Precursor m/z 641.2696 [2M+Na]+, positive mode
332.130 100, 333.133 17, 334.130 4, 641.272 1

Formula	C16H23NO3S
Precursor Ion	C32H46N2NaO6S2+
Fragments	332.130 C16H23NNaO3S+
Rdbe	6
Instrument	Bruker timsTOF Pro 2
Collision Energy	20 eV
Ccs	240.8
